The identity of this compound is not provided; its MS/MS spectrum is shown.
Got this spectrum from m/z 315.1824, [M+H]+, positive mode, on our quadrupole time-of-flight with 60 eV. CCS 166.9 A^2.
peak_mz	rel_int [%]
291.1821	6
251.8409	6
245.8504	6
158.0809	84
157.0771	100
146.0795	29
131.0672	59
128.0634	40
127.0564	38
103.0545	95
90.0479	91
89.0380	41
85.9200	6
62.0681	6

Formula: C17H22N4O2
Smiles: C1CC(CO)CN(C(=O)NCc2ccc(-n3cccn3)cc2)C1
